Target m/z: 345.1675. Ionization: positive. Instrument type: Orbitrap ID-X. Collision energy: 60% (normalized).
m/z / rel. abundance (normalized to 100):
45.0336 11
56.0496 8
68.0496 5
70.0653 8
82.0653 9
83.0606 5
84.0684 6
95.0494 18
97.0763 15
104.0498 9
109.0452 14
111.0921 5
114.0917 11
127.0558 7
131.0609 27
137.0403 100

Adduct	[M+H]+
Neutral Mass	344.1597
Precursor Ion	C16H21N6O3+
Fragments	131.0609 C8H7N2+, 97.0763 C5H9N2+, 95.0494 C6H7O+
Formula	C16H20N6O3
Rdbe	10
Groups	amide, methoxy, benzene ring, piperazine
Smiles	COCC(=O)N1CCN(C(=O)Cn2nnnc2-c2ccccc2)CC1
